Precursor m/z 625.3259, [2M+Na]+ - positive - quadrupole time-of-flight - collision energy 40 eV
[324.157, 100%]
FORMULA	C18H23NO3
FRAGMENTS	324.157 C18H23NNaO3+
